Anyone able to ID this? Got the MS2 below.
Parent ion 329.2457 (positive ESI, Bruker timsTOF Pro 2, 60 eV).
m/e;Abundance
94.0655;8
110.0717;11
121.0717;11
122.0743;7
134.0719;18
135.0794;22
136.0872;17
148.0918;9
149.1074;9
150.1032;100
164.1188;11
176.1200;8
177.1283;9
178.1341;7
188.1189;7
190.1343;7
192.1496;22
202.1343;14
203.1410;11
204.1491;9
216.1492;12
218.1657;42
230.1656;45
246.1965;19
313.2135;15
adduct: [M+H]+
fragments: 230.1656 C14H20N3+; 218.1657 C13H20N3+; 192.1496 C11H18N3+; 150.1032 C8H12N3+; 135.0794 C7H9N3+
formula: C18H28N6
smiles: CC(C)c1cc(N2CCCC(c3nncn3C)C2)nc(C(C)C)n1
